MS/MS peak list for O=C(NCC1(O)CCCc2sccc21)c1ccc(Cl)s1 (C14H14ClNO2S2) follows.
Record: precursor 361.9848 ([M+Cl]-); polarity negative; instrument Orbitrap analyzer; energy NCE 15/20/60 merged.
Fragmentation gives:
**Strong [> 30 %]** 326.0078 [C14H13ClNO2S2-]; 361.9839
**Medium [5–30 %]** 41.9983 [CNO-]; 80.9804 [C4HS-]; 116.9572 [C4H2ClS-]; 208.0439 [C10H10NO2S-]
